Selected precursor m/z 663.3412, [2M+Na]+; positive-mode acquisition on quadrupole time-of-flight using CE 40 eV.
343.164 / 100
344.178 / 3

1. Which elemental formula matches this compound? C18H20N6
